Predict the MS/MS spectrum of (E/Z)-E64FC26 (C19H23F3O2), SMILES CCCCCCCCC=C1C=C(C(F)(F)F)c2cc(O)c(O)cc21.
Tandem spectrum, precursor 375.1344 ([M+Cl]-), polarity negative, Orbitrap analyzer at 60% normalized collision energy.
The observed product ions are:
<mzs>44.9978 220.0333 240.0395 248.0642 319.1496</mzs>
<intensities>0.43 0.56 1.00 0.18 0.20</intensities>
